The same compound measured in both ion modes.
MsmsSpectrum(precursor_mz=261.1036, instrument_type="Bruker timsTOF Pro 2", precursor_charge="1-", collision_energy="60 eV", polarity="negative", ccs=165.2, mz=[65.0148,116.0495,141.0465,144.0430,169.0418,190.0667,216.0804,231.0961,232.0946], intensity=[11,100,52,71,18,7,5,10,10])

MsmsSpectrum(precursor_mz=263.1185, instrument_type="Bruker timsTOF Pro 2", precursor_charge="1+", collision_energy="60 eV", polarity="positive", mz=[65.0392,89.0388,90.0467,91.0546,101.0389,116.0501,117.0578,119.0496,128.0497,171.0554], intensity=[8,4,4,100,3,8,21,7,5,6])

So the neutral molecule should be 262.1109 from 261.1036 as [M-H]-; 262.1112 from 263.1185 as [M+H]+.
Question: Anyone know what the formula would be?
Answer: C17H14N2O
Question: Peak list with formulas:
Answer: from the [M+H]+ precursor, 171.0554 C10H7N2O+; 119.0496 C8H7O+; 117.0578 C8H7N+; 116.0501 C8H6N+; 91.0546 C7H7+
Question: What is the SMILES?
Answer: Cc1cccc(C(=O)Nc2cnc3ccccc3c2)c1
